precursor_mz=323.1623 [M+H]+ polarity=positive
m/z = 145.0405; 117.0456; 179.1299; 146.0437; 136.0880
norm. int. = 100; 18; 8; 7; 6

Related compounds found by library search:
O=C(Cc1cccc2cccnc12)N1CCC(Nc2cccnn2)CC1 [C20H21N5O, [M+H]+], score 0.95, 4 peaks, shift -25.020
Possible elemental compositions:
C16H22F4O2 (-1.8 ppm), C17H18N6O (+2.5 ppm), C9H22F4N6S (-3.9 ppm), C22H20F2 (+5.3 ppm), C16H22N2O5 (+6.7 ppm); 39 CHNOPSFCl formulas within 10 ppm
What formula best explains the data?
C17H18N6O
Write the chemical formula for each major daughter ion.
179.1299 C9H15N4+, 145.0405 C8H5N2O+, 136.0880 C7H10N3+, 117.0456 C7H5N2+
Output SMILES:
C(=O)(c1ccc2[nH]cnc2c1)N1CCCN(c2cccnn2)CC1
MS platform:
Bruker timsTOF Pro 2
Collision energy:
40 eV
Collision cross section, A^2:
173.1
